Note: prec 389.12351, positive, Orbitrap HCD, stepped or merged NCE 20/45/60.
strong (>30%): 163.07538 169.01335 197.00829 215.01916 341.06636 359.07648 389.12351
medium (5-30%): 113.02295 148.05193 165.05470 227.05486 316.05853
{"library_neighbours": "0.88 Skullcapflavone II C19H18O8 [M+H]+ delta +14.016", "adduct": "[M+H]+", "candidate_formulas": "C20H20O8 (+1.1 ppm), C9H22ClF4N6O2P (-1.1 ppm), C13H17F5N4O4 (-2.0 ppm), C11H20ClF3N8S (-2.6 ppm), C10H18F6N4O5 (-4.9 ppm); 78 CHNOPSFCl formulas within 5 ppm", "formula": "C20H20O8", "precursor_ion": "C20H21O8+", "fragments": "359.07648 C18H15O8+, 341.06636 C18H13O7+", "class": "O-methylated flavonoids", "smiles": "COc1ccc(-c2cc(=O)c3c(O)c(OC)c(OC)c(OC)c3o2)cc1OC", "name": "Demethylnobiletin", "reported_from": "Citrus reticulata, Citrus deliciosa and others"}
